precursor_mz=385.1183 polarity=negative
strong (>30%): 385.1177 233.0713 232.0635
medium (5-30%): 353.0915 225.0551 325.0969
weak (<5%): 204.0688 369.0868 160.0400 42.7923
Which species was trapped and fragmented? [M-H]-
Monoisotopic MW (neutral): 386.1267
Best-fit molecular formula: C23H18N2O4
Precursor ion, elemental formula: C23H17N2O4-
Structure, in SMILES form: COc1ccccc1-n1c(C=Cc2ccc(O)c(O)c2)nc2ccccc2c1=O
Which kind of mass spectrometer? Orbitrap ID-X, MSn scans merged into one pseudo-MS2
Which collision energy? NCE 20/40/45/60 merged
